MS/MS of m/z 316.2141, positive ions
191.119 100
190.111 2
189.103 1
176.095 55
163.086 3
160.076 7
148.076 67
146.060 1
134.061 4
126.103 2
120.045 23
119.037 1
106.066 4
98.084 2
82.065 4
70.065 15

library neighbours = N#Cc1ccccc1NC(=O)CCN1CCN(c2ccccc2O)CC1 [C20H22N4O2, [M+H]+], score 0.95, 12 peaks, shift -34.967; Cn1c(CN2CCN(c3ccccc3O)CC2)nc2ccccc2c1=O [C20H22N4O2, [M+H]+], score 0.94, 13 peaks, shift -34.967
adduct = [M+H]+
neutral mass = 315.2059
formula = C17H25N5O
smiles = C1CN(c2ccccc2O)CCN1Cc1nnc(C)n1CCC
instrument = Bruker timsTOF Pro 2
collision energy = 40 eV
ccs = 175.8
